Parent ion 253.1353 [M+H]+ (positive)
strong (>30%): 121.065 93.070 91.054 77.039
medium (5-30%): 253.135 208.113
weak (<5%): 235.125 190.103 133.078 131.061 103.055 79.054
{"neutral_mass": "252.1274", "formula": "C13H17FN2O2", "diagnostic_ions": "91.054 = benzyl/tropylium, 77.039 = phenyl", "smiles": "NC(=O)C1CC(F)CN1Cc1ccc(CO)cc1", "instrument": "Bruker timsTOF Pro 2", "collision_energy": "stepped 20/40/60 eV", "ccs": "157.3"}
